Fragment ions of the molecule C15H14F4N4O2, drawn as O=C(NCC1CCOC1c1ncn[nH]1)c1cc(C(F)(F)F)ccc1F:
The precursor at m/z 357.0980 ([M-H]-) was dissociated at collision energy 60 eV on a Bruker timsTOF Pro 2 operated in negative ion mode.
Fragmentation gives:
strong (>30%): 143.0121
medium (5-30%): 92.9963 163.0162 [C7H3F4-]
CCS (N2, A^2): 182.5
